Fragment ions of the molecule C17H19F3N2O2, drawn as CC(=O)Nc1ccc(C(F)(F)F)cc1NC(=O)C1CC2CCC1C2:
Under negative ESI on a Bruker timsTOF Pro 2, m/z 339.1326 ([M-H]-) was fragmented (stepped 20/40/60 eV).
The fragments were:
**MINOR (up to 5%)** 135.036
**INTERMEDIATE (5 to 30%)** 115.030, 217.060 [C9H8F3N2O-], 279.113 [C15H14F3N2-]
**DOMINANT (over 30%)** 155.042 [C7H5F2N2-], 175.049 [C7H6F3N2-], 297.123 [C15H16F3N2O-], 339.133 [C17H18F3N2O2-]
